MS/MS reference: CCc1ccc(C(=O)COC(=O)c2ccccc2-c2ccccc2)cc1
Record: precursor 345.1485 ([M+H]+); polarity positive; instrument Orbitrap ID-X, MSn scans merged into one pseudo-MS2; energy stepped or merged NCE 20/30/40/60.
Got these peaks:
Minor (0-5%) | 126.046	127.054 [C10H7+]	145.065 [C10H9O+]	151.054 [C12H7+]	169.065 [C12H9O+]
Major (30-100%) | 152.062 [C12H8+]	153.070 [C12H9+]	181.065 [C13H9O+]
